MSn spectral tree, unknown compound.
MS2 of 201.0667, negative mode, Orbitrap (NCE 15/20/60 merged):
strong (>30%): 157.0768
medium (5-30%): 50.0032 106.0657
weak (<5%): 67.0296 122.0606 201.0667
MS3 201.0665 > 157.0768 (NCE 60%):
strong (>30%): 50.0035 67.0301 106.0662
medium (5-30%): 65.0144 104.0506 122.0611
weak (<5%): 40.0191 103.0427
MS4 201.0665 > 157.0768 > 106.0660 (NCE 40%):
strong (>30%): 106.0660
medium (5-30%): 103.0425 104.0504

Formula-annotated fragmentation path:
C11H9N2O2- -(CO2)-> C10H9N2- -(C3HN)-> C7H8N-
Adduct	[M-H]-
Formula	C11H10N2O2
Smiles	Cc1ccc(-n2ccnc2)c(C(=O)O)c1
